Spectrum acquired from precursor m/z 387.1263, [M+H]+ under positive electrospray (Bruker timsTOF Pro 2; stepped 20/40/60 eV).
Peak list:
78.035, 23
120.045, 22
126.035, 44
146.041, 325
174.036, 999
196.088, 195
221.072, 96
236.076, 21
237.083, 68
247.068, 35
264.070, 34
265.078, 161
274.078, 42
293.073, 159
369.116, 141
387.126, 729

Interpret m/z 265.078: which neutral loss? C6H6N2O
What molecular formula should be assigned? C22H15FN4O2
What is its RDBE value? 17
Output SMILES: c12ncccc1cc(F)cc2C(=O)Nc1cccc(C(=O)Nc2ccccn2)c1
